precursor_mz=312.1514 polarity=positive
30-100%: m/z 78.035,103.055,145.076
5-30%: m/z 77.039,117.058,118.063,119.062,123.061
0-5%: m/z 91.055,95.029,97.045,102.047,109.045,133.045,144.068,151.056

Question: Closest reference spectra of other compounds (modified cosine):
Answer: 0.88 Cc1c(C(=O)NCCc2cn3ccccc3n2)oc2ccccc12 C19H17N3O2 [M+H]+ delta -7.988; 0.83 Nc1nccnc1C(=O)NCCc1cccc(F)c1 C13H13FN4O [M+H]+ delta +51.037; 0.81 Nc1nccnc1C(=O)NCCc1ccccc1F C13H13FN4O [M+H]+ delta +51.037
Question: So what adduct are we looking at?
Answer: [M+H]+
Question: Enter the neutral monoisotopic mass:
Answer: 311.1434
Question: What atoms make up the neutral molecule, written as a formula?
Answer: C18H18FN3O
Question: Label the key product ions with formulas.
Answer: 145.076 C9H9N2+, 103.055 C8H7+, 77.039 C6H5+
Question: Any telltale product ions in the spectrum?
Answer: 91.055 = benzyl/tropylium, 77.039 = phenyl
Question: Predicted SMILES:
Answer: c12ccc(F)cc1C(NC(C)c1cn3ccccc3n1)CCO2
Question: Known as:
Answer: 6-fluoro-N-(1-{imidazo[1,2-a]pyridin-2-yl}ethyl)-3,4-dihydro-2H-1-benzopyran-4-amine
Question: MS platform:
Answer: Bruker timsTOF Pro 2
Question: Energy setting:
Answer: 60 eV
Question: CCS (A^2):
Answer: 165.5
